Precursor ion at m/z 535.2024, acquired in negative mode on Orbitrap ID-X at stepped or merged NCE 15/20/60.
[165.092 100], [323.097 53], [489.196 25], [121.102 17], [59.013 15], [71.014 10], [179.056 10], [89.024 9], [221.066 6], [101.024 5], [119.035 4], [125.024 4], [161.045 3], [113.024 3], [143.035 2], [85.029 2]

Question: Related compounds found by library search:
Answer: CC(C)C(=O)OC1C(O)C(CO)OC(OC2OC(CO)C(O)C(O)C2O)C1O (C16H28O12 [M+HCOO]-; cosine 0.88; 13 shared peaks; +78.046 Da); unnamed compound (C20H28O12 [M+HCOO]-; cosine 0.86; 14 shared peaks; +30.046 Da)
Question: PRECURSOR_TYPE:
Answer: [M+HCOO]-
Question: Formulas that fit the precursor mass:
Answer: C25H32F2N4S2 (+1.1 ppm), C20H36F2O9S (-1.3 ppm), C22H34O12 (-1.7 ppm); 141 CHNOPSFCl formulas within 5 ppm
Question: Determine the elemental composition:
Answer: C22H34O12
Question: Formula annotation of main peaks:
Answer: 489.196 C22H33O12-, 323.097 C12H19O10-, 165.092 C10H13O2-, 121.102 C9H13-, 59.013 C2H3O2-
Question: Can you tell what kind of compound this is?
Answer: Carbohydrates and carbohydrate conjugates
Question: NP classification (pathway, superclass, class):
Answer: Terpenoids / Monoterpenoids / Secoiridoid monoterpenoids
Question: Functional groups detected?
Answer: ester; alcohol; glycoside
Question: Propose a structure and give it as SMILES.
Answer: CC1=C(C(=O)OC2OC(COC3OC(CO)C(O)C(O)C3O)C(O)C(O)C2O)C(C)(C)CC=C1
Question: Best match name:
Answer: jasminoside R
Question: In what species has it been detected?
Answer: Gardenia jasminoides
